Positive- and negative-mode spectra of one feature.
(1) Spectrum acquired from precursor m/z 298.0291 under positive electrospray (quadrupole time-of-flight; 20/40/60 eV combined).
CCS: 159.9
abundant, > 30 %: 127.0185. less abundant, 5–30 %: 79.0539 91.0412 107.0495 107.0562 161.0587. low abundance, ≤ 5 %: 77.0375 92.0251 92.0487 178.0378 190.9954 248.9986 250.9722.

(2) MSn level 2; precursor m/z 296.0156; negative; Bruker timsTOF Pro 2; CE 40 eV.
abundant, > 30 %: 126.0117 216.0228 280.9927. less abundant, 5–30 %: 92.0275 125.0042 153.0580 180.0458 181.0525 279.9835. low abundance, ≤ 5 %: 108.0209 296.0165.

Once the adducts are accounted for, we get 297.0218 from 298.0291 as [M+H]+, 297.0229 from 296.0156 as [M-H]-.
Formula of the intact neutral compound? C13H12ClNO3S. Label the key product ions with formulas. from the [M+H]+ precursor, 248.9986 C12H8ClNOS+; 107.0495 C7H7O+; 92.0487 C6H6N+; 79.0539 C6H7+; 77.0375 C6H5+. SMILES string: COc1cccc(S(=O)(=O)Nc2cccc(Cl)c2)c1.
